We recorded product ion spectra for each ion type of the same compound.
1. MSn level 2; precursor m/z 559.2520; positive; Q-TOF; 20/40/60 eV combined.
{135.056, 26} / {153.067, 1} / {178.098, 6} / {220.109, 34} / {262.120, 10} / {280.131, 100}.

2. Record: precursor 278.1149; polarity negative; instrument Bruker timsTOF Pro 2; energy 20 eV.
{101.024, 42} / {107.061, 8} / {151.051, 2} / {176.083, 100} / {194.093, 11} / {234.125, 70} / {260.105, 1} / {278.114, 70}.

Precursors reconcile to 279.1224 from 559.2520 as [2M+H]+; 279.1222 from 278.1149 as [M-H]-.
1. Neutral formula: C13H17N3O4
2. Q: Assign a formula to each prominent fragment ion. from the [2M+H]+ precursor, 280.131 C13H18N3O4+, 262.120 C13H16N3O3+, 220.109 C11H14N3O2+, 178.098 C9H12N3O+, 135.056 C7H7N2O+
3. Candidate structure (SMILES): O=C(O)CC1COCCN1C(=O)c1cc(C2CC2)[nH]n1
4. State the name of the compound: 2-[4-(5-cyclopropyl-1H-pyrazole-3-carbonyl)morpholin-3-yl]acetic acid
